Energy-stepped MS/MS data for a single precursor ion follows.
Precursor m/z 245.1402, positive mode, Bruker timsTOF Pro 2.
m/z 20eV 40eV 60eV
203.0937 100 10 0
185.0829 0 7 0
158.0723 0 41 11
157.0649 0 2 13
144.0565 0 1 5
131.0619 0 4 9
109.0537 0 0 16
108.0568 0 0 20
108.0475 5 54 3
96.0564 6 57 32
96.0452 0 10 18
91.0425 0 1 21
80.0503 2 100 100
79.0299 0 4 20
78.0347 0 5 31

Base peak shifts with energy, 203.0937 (C10H11N4O+) first, then 80.0503 (C5H6N+) at the top of the ramp.
What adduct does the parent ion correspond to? [M+H]+
Determine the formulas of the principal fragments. 203.0937 C10H11N4O+; 108.0568 C5H6N3+; 96.0564 C4H6N3+; 96.0452 C5H6NO+; 91.0425 C6H5N+; 80.0503 C5H6N+; 79.0299 C4H3N2+; 78.0347 C5H4N+
Identify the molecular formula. C13H16N4O
Structure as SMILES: CC(C)Oc1cc(CNc2ncccn2)ccn1
